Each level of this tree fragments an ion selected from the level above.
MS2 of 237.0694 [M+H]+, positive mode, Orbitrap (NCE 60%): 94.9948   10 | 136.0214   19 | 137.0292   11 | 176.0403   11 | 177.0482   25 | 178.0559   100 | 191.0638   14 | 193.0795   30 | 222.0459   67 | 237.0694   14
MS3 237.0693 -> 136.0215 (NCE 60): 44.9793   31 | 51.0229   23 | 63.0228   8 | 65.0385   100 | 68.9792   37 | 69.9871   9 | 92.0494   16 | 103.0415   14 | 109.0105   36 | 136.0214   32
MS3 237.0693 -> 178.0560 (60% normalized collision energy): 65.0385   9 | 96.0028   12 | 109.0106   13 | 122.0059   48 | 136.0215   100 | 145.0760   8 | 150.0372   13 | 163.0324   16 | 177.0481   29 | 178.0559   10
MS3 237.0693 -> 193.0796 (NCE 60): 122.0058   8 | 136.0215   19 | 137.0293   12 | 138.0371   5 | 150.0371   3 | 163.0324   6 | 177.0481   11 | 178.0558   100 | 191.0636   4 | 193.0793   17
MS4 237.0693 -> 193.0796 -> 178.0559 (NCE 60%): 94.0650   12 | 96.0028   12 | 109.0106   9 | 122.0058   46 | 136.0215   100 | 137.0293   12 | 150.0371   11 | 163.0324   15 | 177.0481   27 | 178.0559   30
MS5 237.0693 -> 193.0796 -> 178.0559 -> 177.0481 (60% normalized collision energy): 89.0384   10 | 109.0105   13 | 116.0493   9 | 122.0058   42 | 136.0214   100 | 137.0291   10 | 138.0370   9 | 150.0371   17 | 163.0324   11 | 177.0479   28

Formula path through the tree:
C11H13N2O2S+ -(C2H3O2)-> C9H10N2S+
C11H13N2O2S+ -(CO2)-> C10H13N2S+ -(CH3)-> C9H10N2S+ -(H)-> C9H9N2S+
Formula	C11H12N2O2S
Smiles	CCc1nc(C)c2c(C)c(C(=O)O)sc2n1
